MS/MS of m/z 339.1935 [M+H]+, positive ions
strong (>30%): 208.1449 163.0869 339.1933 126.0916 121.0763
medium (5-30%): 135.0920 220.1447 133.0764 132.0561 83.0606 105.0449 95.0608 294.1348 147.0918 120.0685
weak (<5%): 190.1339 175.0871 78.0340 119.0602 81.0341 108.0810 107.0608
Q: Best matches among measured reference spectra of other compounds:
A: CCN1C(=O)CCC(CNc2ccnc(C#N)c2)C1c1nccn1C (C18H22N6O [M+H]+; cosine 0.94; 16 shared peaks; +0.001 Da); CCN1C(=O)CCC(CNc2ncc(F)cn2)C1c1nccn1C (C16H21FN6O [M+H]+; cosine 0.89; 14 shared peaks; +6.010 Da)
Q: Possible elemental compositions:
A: C15H31FN2OS2 (+0.1 ppm), C10H24ClFN10 (+1.3 ppm), C17H35ClS2 (-1.9 ppm), C18H22N6O (+2.1 ppm); 35 CHNOPSFCl formulas within 10 ppm
Q: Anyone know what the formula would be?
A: C18H22N6O
Q: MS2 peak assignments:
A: 220.1447 C12H18N3O+; 208.1449 C11H18N3O+; 163.0869 C9H11N2O+; 135.0920 C8H11N2+; 133.0764 C8H9N2+; 132.0561 C7H6N3+; 126.0916 C7H12NO+; 121.0763 C7H9N2+
Q: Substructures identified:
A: lactam; nitrile; pyridine; imidazole
Q: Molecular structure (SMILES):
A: CCN1C(=O)CCC(CNc2cccnc2C#N)C1c1nccn1C
Q: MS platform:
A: Bruker timsTOF Pro 2
Q: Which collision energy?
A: stepped 20/40/60 eV
Q: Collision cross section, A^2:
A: 178.3
